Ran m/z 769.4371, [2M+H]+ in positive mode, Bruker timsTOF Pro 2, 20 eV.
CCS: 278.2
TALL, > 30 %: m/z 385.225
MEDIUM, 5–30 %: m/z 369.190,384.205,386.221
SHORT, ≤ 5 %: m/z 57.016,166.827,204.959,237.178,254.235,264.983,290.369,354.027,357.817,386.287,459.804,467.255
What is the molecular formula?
C21H28N4O3
Main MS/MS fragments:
385.225 C21H29N4O3+, 369.190 C20H25N4O3+
Assigned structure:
O(CC)c1ccc(C(=O)N2CCC(NC(=O)c3cnn(CCC)c3)CC2)cc1
